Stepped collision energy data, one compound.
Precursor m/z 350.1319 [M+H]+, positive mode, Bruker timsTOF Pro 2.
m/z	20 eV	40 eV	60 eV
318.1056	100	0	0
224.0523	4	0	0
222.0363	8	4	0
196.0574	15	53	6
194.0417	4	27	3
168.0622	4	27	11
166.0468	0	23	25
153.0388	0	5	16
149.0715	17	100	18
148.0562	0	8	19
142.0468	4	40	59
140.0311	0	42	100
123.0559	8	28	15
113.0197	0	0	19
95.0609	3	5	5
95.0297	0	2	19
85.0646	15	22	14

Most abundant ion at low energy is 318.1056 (C16H14F2N3O2+); at high energy it is 140.0311 (C7H4F2N+).
1. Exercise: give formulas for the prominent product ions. 318.1056 C16H14F2N3O2+; 196.0574 C10H8F2NO+; 194.0417 C10H6F2NO+; 168.0622 C9H8F2N+; 166.0468 C9H6F2N+; 153.0388 C8H5F2N+; 149.0715 C8H9N2O+; 148.0562 C9H7FN+
2. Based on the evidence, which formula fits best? C17H17F2N3O3
3. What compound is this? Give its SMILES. C1C(=O)N(c2ccc(F)cc2F)CC1c1nc(C2(OC)CCC2)no1
